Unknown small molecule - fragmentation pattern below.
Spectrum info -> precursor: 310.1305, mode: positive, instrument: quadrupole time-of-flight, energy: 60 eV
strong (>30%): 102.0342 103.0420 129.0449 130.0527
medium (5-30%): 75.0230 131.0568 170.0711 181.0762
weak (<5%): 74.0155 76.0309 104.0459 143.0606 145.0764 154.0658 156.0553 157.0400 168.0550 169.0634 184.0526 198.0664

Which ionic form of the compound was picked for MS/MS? [M+H]+
Elemental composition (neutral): C16H15N5O2
Sum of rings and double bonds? 12
Functional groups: amide; pyridine
Give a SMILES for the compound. Cc1nc(C2(NC(=O)c3ccnc4ccncc34)CCC2)no1
